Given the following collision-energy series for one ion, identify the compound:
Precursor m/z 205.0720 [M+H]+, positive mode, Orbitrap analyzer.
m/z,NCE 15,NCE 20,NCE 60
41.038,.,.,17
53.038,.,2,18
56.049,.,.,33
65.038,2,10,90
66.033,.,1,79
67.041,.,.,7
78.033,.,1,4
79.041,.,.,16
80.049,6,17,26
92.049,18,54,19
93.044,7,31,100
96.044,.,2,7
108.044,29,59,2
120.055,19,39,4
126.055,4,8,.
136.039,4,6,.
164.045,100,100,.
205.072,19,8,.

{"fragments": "80.049 C5H6N+; 79.041 C5H5N+", "formula": "C9H8N4O2", "smiles": "Cc1nn(-c2cccnc2)nc1C(=O)O", "name": "5-methyl-2-(pyridin-3-yl)-2H-1,2,3-triazole-4-carboxylic acid"}
